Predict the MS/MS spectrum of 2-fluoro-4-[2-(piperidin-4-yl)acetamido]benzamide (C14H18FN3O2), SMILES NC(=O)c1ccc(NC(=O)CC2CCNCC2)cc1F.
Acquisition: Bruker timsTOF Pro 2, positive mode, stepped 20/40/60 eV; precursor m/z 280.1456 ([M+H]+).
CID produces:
S, > 30 %: 82.066 [C5H8N+] 126.092 [C7H12NO+] 280.146 [C14H19FN3O2+] | M, 5–30 %: 83.050 [C5H7O+] 121.009 [C7H2FO+] 125.052 [C6H6FN2+] 138.036 [C7H5FNO+] 155.062 [C7H8FN2O+] 181.041 [C8H6FN2O2+] 263.119 [C14H16FN2O2+] | W, ≤ 5 %: 80.051 93.014 [C6H2F+] 98.041 153.047 [C7H6FN2O+]
Ion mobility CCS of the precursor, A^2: 173.2
